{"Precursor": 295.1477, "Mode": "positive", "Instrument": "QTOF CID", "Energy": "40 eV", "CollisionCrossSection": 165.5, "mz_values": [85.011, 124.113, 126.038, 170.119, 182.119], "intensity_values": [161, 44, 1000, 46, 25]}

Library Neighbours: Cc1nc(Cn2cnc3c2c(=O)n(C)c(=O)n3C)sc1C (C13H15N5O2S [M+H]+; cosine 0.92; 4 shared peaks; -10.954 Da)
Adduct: [M+H]+
Candidate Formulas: C15H22N2O2S (+0.8 ppm), C10H17F3N6O (-4.0 ppm), C11H22N2O7 (-7.7 ppm), C12H24Cl2N4 (+8.9 ppm); 26 CHNOPSFCl formulas within 10 ppm
Formula: C15H22N2O2S
Precursor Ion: C15H23N2O2S+
Rdbe: 6
Groups: carboxylic acid, tertiary amine, pyrrolidine, thiazole
Name: 1-[(2,4-dimethyl-1,3-thiazol-5-yl)methyl]-octahydro-1H-indole-2-carboxylic acid
Smiles: Cc1nc(C)c(CN2C(C(=O)O)CC3CCCCC32)s1
